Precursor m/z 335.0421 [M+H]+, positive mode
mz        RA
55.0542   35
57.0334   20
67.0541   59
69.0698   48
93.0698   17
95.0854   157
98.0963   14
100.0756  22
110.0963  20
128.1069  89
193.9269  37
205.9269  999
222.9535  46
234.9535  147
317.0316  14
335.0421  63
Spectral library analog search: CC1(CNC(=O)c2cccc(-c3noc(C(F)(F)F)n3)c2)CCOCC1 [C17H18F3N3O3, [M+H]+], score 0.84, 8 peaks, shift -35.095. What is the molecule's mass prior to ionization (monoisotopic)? 334.0351. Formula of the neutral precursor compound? C12H19BrN2O2S. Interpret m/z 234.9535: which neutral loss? C6H12O. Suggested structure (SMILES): COc1nsc(CNCC(CO)CC2CC2)c1Br. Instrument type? Orbitrap ID-X. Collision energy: 30% (normalized).
